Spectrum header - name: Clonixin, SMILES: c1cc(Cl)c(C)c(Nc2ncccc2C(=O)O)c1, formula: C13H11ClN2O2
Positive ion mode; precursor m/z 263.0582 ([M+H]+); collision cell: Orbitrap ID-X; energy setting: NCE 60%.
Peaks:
(89.0383 | 15) C7H5+
(90.0462 | 3) C7H6+
(96.0442 | 2) C5H6NO+
(98.9994 | 6)
(125.0150 | 30) C7H6Cl+
(154.0648 | 4)
(180.0682 | 6) C12H8N2+
(181.0758 | 57) C12H9N2+
(182.0836 | 16) C12H10N2+
(200.0259 | 2) C12H7ClN+
(202.0289 | 9) C11H7ClN2+
(209.0708 | 47) C13H9N2O+
(210.0785 | 100) C13H10N2O+
(230.0239 | 29) C12H7ClN2O+
(245.0472 | 14) C13H10ClN2O+
